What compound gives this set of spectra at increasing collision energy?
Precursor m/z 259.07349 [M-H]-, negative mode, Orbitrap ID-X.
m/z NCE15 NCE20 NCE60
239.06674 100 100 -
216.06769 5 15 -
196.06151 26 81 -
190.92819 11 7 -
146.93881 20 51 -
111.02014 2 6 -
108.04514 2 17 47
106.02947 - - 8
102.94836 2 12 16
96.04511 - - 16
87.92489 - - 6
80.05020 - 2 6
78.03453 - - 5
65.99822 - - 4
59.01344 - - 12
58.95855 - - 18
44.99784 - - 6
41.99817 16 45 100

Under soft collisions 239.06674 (C10H11N2O5-) leads; under hard collisions 41.99817 (CNO-) leads.
Q: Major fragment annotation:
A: 239.06674 C10H11N2O5-, 216.06769 C9H11FNO4-, 196.06151 C9H10NO4-, 59.01344 C2H3O2-, 41.99817 CNO-
Q: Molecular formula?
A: C10H13FN2O5
Q: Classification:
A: Nucleosides, nucleotides, and analogues > Pyrimidine nucleosides > Pyrimidine 2-deoxyribonucleosides
Q: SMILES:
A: CC1(F)C(O)C(CO)OC1n1ccc(=O)[nH]c1=O
